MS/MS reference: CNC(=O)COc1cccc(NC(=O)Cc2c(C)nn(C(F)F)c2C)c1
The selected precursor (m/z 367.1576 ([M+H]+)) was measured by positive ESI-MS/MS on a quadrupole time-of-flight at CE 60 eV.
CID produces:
|| 质荷比 || 相对强度 ||
|| 77.0381 || 0.03 ||
|| 92.0501 || 0.04 ||
|| 94.0651 || 0.09 ||
|| 104.0498 || 0.10 ||
|| 109.0765 || 1.00 ||
|| 110.0598 || 0.03 ||
|| 121.0772 || 0.03 ||
|| 122.0607 || 0.23 ||
|| 132.0451 || 0.10 ||
|| 137.0710 || 0.05 ||
|| 159.0732 || 0.30 ||
|| 163.0870 || 0.07 ||
CCS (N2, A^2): 173.3
